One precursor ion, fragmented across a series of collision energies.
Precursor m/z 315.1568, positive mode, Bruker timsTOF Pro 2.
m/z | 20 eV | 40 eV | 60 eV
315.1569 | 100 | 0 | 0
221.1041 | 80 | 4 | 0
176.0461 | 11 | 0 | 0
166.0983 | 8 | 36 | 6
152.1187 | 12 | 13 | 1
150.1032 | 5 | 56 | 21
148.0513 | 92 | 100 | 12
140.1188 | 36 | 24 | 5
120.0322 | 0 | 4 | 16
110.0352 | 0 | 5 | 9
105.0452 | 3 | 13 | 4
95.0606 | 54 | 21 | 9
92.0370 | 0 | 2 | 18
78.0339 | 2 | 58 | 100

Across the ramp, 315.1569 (C15H19N6O2+) is the base peak at the low end and 78.0339 (C5H4N+) at the high end.
ADDUCT	[M+H]+
FORMULA	C15H18N6O2
NAME	N-(3-butyl-1H-pyrazol-5-yl)-2-{3-oxo-2H,3H-[1,2,4]triazolo[4,3-a]pyridin-2-yl}acetamide
SMILES	CCCCc1cc(NC(=O)Cn2nc3ccccn3c2=O)[nH]n1
